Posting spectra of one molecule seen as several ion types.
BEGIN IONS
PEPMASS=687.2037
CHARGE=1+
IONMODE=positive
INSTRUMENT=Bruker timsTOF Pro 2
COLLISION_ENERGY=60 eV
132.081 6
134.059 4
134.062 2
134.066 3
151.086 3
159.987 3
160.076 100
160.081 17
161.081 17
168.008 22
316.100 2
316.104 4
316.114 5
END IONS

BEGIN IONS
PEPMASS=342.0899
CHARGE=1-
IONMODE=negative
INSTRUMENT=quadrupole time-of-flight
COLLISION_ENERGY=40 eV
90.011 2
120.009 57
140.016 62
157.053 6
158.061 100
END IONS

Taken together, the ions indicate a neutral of 343.0982 from 687.2037 as [2M+H]+; 343.0972 from 342.0899 as [M-H]-.
1. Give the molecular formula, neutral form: C17H14FN3O4
2. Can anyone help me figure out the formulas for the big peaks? from the [2M+H]+ precursor, 168.008 C10H2NO2+, 160.076 C10H10NO+, 151.086 C8H11N2O+, 134.059 C8H8NO+, 132.081 C9H10N+
3. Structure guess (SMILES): CC(NC(=O)c1ccc([N+](=O)[O-])cc1F)c1ccc2c(c1)CC(=O)N2
